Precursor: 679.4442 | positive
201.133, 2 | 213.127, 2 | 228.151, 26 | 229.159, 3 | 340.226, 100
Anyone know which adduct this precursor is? [2M+H]+. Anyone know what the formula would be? C18H25N7. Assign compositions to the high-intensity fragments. 340.226 C18H26N7+; 228.151 C14H18N3+. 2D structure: n1(C(C)C)nnnc1CNc1cnn(-c2ccccc2C)c1CCC. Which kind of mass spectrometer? Bruker timsTOF Pro 2. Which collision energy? 40 eV. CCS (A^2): 261.5.
